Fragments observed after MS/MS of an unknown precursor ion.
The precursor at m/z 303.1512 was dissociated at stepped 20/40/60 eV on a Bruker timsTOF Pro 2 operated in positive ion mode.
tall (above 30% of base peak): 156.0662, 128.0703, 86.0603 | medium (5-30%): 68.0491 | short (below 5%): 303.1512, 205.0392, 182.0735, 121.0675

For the [M+H]+ case the neutral comes to 303.1512 - 1.0073 = 302.1439 Da.
formula_candidates=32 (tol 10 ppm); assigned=C14H20F2N2O3; error=-0.9 ppm; rdbe=5
Fragment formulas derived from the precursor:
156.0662 C7H10NO3+, loss of C7H11F2N
128.0703 C6H10NO2+, loss of C8H11F2NO
86.0603 C4H8NO+, loss of C10H13F2NO2
68.0491 C4H6N+, loss of C10H15F2NO3
Suggested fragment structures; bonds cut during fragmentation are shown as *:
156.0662 *C(=O)C1CC(O)CN1C(C)=O
128.0703 *C1CC(O)CN1C(C)=O
86.0603 *C1CC(O)CN1*
The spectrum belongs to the C14H20F2N2O3 compound CC(=O)N1CC(O)CC1C(=O)N1CCC2(C)C(C1)C2(F)F.
